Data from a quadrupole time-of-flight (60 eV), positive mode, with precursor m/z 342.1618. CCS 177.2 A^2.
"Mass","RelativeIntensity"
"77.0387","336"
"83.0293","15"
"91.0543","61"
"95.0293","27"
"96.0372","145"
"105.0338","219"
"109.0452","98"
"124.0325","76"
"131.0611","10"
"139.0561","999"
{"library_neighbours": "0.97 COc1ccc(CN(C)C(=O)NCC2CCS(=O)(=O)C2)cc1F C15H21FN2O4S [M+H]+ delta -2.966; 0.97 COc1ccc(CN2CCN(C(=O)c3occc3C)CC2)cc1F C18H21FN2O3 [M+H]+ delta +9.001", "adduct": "[M+H]+", "formula": "C19H20FN3O2", "precursor_ion": "C19H21FN3O2+", "diagnostic_ions": "109.0452 = fluorobenzyl; 91.0543 = benzyl/tropylium; 77.0387 = phenyl", "groups": "methoxy; tertiary amine; benzene ring; pyridine; pyrimidine; aryl fluoride", "smiles": "c1cc(CN(CC)Cc2cc(=O)n3ccccc3n2)cc(F)c1OC"}
